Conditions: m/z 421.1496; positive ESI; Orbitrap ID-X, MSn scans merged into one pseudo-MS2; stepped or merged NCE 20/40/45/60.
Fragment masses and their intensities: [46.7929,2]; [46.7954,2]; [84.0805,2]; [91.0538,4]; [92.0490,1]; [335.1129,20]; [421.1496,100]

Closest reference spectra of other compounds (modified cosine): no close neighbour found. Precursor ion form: [M+Na]+. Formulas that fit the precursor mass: C22H32Cl2S (+0.5 ppm), C19H27ClN2O5 (-1.2 ppm), C19H28FN2O2PS (+2.7 ppm), C19H30Cl2F2O2 (+3.2 ppm); 57 CHNOPSFCl formulas within 5 ppm. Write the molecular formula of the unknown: C19H27ClN2O5. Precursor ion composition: C19H27ClN2NaO5+. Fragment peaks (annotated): 335.1129 C15H21ClN2NaO3+, 91.0538 C7H7+. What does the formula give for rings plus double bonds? 7. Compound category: Peptidomimetics / Hybrid peptides. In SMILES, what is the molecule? CC(C)OC(=O)NC(C(=O)NC(CC(=O)OC)c1ccc(Cl)cc1)C(C)C. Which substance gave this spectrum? (S,S)-Valifenalate.
